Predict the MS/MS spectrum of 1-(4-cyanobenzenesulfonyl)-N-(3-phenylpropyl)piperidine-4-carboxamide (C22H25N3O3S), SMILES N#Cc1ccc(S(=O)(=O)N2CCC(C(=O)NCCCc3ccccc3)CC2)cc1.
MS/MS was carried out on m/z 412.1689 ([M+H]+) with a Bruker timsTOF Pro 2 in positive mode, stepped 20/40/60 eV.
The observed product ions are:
# MZ | RA
82.0660 | 3
83.0733 | 4
91.0549 | 19
102.0344 | 33
119.0863 | 4
130.0404 | 8
136.1127 | 31
165.9964 | 21
195.0228 | 14
249.0702 | 69
277.0656 | 4
412.1705 | 100
Ion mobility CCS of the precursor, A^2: 198.7
